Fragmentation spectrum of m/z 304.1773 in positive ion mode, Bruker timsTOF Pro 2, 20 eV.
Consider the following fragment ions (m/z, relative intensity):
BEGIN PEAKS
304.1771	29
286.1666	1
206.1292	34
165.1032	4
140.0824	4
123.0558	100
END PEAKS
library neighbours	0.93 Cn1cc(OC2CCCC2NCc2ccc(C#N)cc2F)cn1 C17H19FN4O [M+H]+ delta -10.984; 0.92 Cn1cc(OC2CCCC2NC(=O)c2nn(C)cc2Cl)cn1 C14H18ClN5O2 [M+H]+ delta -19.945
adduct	[M+H]+
formula	C15H21N5O2
rdbe	8
smiles	n1(C)cc(C)c(C(=O)NC2CCCC2Oc2cnn(C)c2)n1
name	1,4-dimethyl-N-[(1S,2R)-2-[(1-methyl-1H-pyrazol-4-yl)oxy]cyclopentyl]-1H-pyrazole-3-carboxamide
